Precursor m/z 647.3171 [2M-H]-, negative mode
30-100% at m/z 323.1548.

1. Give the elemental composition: C15H24N4O2S
2. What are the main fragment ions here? 323.1548 C15H23N4O2S-
3. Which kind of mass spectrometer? Bruker timsTOF Pro 2
4. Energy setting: 20 eV
5. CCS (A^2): 274.8
